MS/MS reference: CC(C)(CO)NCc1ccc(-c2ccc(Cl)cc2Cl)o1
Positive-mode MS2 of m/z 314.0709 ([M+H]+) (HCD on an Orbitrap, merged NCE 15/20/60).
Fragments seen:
161.0150:2.1
162.0228:46.3
172.9554:6.7
179.0258:2.1
189.0212:4.1
196.9918:2.5
224.9869:100.0
